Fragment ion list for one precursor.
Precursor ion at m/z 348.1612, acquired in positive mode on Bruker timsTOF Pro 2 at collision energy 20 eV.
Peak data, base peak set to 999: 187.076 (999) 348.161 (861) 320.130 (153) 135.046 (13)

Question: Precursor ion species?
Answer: [M+H]+
Question: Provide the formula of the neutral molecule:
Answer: C19H22FNO4
Question: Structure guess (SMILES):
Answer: O(CC)C(=O)C(F)C1CN(C(=O)c2oc3c(C)ccc(C)c3c2C)C1
